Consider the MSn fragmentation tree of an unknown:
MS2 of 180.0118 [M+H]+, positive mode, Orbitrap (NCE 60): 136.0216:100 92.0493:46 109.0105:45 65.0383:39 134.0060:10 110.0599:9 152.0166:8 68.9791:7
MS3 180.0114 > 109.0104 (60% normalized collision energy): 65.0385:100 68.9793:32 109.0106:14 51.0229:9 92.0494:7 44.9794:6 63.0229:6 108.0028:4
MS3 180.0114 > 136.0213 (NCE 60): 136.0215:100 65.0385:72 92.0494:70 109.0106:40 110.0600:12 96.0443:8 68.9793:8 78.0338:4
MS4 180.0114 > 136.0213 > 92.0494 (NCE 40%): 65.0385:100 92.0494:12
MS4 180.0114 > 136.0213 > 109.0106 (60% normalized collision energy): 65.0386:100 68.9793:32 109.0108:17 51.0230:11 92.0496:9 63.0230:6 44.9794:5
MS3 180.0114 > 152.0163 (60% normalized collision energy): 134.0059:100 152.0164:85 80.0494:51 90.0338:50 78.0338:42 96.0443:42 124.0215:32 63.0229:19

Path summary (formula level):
C8H6NO2S+ -(CO2)-> C7H6NS+ -(CS)-> C6H6N+
C8H6NO2S+ -(CO2)-> C7H6NS+ -(CHN)-> C6H5S+
C8H6NO2S+ -(CO)-> C7H6NOS+
Question: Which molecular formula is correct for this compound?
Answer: C8H5NO2S
Question: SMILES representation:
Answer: s1c(C(=O)O)cc2cccnc12
Question: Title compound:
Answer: thieno[2,3-b]pyridine-2-carboxylic acid
